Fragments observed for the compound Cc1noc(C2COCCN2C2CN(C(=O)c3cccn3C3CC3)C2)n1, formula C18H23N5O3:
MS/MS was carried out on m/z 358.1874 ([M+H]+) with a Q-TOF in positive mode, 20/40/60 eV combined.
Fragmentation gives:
134.0606 100 C8H8NO+
106.0657 91 C7H8N+
232.1089 55 C12H14N3O2+
317.1617 29
79.0550 16
274.1559 14 C15H20N3O2+
358.1883 12 C18H24N5O3+
208.1086 11 C10H14N3O2+
77.0394 9 C6H5+
168.0776 5 C7H10N3O2+
100.0763 5 C5H10NO+
124.0761 4 C7H10NO+
80.0523 3
78.0358 3 C5H4N+
139.0868 3 C7H11N2O+
82.0294 3 C4H4NO+
CCS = 185.4
